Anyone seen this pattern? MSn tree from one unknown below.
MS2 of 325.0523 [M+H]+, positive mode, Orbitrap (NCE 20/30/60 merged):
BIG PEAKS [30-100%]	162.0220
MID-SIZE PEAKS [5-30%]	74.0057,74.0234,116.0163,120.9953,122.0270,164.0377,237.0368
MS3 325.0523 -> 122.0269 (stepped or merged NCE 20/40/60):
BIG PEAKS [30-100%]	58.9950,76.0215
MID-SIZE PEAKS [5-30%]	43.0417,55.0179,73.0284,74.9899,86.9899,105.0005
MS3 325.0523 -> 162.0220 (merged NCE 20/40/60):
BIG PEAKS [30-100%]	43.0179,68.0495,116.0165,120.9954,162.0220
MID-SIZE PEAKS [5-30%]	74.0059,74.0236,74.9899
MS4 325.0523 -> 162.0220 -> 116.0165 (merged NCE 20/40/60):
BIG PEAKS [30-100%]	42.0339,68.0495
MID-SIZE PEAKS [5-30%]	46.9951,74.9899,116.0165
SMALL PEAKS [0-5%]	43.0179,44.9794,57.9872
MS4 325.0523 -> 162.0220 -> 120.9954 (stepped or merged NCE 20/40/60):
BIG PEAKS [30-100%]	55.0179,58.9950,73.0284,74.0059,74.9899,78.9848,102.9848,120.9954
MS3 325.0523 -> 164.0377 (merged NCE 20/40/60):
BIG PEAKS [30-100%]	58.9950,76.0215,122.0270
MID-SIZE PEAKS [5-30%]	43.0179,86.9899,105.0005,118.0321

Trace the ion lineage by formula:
C10H17N2O6S2+ -(C7H9NO4S)-> C3H8NO2S+
C10H17N2O6S2+ -(C5H9NO3S)-> C5H8NO3S+ -(CH2O2)-> C4H6NOS+
C10H17N2O6S2+ -(C5H9NO3S)-> C5H8NO3S+ -(C2H3N)-> C3H5O3S+
C10H17N2O6S2+ -(C5H7NO3S)-> C5H10NO3S+
Provide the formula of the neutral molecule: C10H16N2O6S2. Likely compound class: Carboxylic acids and derivatives / Amino acids, peptides, and analogues. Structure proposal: CC(=O)NC(CSSCC(NC(C)=O)C(=O)O)C(=O)O. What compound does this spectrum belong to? N,N'-Diacetyl-L-cystine.
